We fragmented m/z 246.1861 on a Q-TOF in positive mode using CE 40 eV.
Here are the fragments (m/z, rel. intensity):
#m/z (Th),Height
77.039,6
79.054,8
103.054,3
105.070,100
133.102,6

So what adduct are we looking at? [M+H]+
Suggest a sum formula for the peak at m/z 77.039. C6H5+
Do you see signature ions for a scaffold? 77.039 = phenyl
Which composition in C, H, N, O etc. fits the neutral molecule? C16H23NO
Structural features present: alcohol; secondary amine; benzene ring
Output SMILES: CCC(NC1C=CC(CO)C1)c1ccc(C)cc1
